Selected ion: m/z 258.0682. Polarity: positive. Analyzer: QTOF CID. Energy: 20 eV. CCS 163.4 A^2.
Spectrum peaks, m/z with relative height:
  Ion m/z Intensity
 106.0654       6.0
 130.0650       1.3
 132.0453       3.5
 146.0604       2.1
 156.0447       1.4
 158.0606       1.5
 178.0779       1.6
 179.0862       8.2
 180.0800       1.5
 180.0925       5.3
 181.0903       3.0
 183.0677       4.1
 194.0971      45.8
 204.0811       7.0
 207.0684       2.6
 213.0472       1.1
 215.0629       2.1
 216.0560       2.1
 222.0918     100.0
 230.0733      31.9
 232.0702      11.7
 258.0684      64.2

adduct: [M+H-CH3OH]+
formula: C16H16ClNO2
groups: amide, methoxy, benzene ring, aryl chloride
smiles: COCc1cccc(NC(=O)Cc2ccccc2Cl)c1
